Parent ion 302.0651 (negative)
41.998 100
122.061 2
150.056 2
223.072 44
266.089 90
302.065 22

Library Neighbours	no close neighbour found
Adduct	[M+Cl]-
Formula	C10H13N5O4
Fragments	266.089 C10H12N5O4-, 223.072 C10H11N2O4-, 41.998 CNO-
Class	Pyrimidine 2,3-dideoxyribonucleosides
Smiles	Cc1cn(C2CC(N=[N+]=[N-])C(CO)O2)c(=O)[nH]c1=O
Name	zidovudine [azt]
Instrument	Orbitrap ID-X, MSn scans merged into one pseudo-MS2
Collision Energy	NCE 15/20/40/60 merged
